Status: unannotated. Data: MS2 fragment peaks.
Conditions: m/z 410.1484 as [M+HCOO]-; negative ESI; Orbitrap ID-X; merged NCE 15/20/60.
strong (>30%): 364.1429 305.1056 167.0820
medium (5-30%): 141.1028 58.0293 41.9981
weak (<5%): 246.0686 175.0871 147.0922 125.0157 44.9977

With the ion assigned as [M+HCOO]-, the free molecule has mass 410.1484 - 44.9982 = 365.1502.
formula_candidates=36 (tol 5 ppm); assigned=C18H24ClN3O3; error=-1.2 ppm; rdbe=8
Explaining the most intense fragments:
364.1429 C18H23ClN3O3-, loss of formic acid from the adduct (CH2O2)
305.1056 C16H18ClN2O2-, loss of C3H7NO3
246.0686 C14H13ClNO-, loss of C5H12N2O4
167.0820 C8H11N2O2-, loss of C11H14ClNO3
141.1028 C7H13N2O-, loss of C12H12ClNO4
58.0293 C2H4NO-, loss of C17H21ClN2O4
41.9981 CNO-, loss of C18H25ClN2O4; cyanate
Fragments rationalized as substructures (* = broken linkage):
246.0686 *C(CC(=O)NC1(*)CCCC1)c1ccc(Cl)cc1
167.0820 *C(=O)NC1(C(=O)NC)CCCC1
141.1028 *NC1(C(=O)NC)CCCC1
The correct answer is 1-[3-(4-chlorophenyl)-3-acetamidopropanamido]-N-methylcyclopentane-1-carboxamide, C18H24ClN3O3, SMILES CNC(=O)C1(NC(=O)CC(NC(C)=O)c2ccc(Cl)cc2)CCCC1.
